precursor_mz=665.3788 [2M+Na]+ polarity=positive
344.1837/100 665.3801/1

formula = C18H27NO4
precursor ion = C36H54N2NaO8+
fragments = 344.1837 C18H27NNaO4+
instrument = Bruker timsTOF Pro 2
collision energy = 20 eV
ccs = 256.6
